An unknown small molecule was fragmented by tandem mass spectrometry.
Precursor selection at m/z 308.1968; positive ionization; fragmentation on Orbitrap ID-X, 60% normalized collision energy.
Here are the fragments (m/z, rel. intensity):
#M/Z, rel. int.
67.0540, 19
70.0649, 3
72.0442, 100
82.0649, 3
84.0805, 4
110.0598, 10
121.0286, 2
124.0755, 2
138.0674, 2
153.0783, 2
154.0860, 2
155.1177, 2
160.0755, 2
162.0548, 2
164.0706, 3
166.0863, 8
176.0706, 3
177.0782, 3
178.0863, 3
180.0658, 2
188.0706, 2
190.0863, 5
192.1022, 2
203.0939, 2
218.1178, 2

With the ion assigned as [M+H]+, the free molecule has mass 308.1968 - 1.0073 = 307.1895.
5 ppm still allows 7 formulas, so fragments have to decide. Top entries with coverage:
C16H25N3O3 -0.2 ppm, 99%
C9H25N9OS -2.5 ppm, 94%
C11H26ClN7O +2.6 ppm, 91%
C10H26N7O2P +3.1 ppm, 87%
C9H22FN9O2 +4.8 ppm, 91%
Peak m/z 154.0860 is consistent with C8H12NO2+, a subformula of C16H25N3O3 but not of C9H25N9OS.
Formula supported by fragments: C16H25N3O3, -0.2 ppm, RDBE 6.
Reading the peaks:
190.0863 C11H12NO2+, loss of C5H14N2O
166.0863 C9H12NO2+, loss of C7H14N2O
110.0598 C6H8NO+, loss of C10H18N2O2
84.0805 C5H10N+, loss of C11H16N2O3; tetrahydropyridinium (piperidine type)
82.0649 C5H8N+, loss of C11H18N2O3
72.0442 C3H6NO+, loss of C13H20N2O2
67.0540 C5H7+, loss of C11H19N3O3
Structure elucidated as COc1cc(NC2CCCN(C(=O)N(C)C)C2)cc(OC)c1; its formula is C16H25N3O3.
